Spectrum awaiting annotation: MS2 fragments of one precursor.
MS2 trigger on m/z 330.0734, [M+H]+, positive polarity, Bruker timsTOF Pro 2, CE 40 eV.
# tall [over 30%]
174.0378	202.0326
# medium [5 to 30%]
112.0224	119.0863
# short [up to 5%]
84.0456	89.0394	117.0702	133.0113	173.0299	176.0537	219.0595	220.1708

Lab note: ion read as [M+H]+, so M = 330.0734 - 1.0073 = 329.0661 Da.
Formula: C16H15N3OS2, +1.4 ppm, RDBE 11 (one of 80 candidates at 10 ppm).
Peak-by-peak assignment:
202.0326 C11H8NOS+, loss of C5H8N2S
176.0537 C10H10NS+, loss of C6H6N2OS
174.0378 C10H8NS+, loss of C6H8N2OS
112.0224 C5H6NS+, loss of C11H10N2OS
Portions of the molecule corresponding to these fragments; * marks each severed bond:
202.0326 *C(=O)c1cccc(-c2csc(C)n2)c1
176.0537 *c1cccc(-c2csc(C)n2)c1
174.0378 *c1cccc(-c2csc(C)n2)c1
112.0224 *C(C)c1nccs1
Correct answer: Cc1nc(-c2cccc(C(=O)NC(C)c3nccs3)c2)cs1 with formula C16H15N3OS2
